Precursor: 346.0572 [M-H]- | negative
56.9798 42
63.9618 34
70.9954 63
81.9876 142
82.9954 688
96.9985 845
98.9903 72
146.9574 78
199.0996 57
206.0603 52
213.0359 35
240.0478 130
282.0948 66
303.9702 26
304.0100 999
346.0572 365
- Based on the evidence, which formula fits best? C17H17NO3S2
- Connectivity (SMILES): CC1CCc2oc3ccc(NS(=O)(=O)c4cccs4)cc3c2C1
- Instrument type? Orbitrap ID-X
- Collision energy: 60% (normalized)
